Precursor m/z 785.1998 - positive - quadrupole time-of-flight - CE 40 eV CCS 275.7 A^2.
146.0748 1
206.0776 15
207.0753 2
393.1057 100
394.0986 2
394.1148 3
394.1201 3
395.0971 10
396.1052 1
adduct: [2M+H]+
formula: C17H20N4O3S2
smiles: COc1ccc(S(=O)(=O)NC(CCSC)c2nnc3ccccn23)cc1
